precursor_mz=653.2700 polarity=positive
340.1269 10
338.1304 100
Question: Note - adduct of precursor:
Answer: [2M+Na]+
Question: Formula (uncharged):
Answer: C17H21N3OS
Question: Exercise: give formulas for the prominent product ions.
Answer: 338.1304 C17H21N3NaOS+
Question: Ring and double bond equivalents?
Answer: 9
Question: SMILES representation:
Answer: Cc1nc(C(C)NC(=O)NC2(c3ccccc3)CCC2)cs1
Question: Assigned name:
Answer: 1-[1-(2-methyl-1,3-thiazol-4-yl)ethyl]-3-(1-phenylcyclobutyl)urea
Question: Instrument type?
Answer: Bruker timsTOF Pro 2
Question: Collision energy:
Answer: 40 eV
Question: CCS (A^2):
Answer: 251.7
